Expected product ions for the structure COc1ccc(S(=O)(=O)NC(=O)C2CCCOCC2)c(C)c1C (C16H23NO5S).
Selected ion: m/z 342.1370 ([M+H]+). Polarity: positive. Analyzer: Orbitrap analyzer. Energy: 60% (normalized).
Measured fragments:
81.070 = 100 / 105.070 = 59 / 79.054 = 53 / 91.054 = 35 / 55.054 = 14 / 83.049 = 12 / 115.054 = 11 / 107.085 = 10 / 103.054 = 10 / 109.064 = 9 / 95.049 = 8 / 123.080 = 8 / 57.033 = 7 / 120.057 = 7 / 43.018 = 6 / 151.075 = 5 / 117.070 = 5 / 69.070 = 3 / 53.038 = 3
